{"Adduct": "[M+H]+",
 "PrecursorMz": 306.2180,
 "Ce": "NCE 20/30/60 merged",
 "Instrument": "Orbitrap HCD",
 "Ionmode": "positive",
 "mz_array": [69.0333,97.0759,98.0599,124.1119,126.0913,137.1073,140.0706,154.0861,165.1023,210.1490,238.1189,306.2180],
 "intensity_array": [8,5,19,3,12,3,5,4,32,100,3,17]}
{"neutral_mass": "305.2103", "candidate_formulas": "C10H27N9S (-0.9 ppm), C17H27N3O2 (+1.3 ppm), C14H28FN3O3 (-2.4 ppm), C12H28ClN7 (+4.1 ppm), C16H32ClNO2 (-4.7 ppm); 6 CHNOPSFCl formulas within 5 ppm", "formula": "C17H27N3O2", "fragments": "210.1490 C12H20NO2+, 165.1023 C9H13N2O+, 98.0599 C5H8NO+", "groups": "amide, piperidine, pyrazole", "smiles": "Cc1cc(C)n(CCCC(=O)N2CCC3(CCCO3)CC2)n1"}
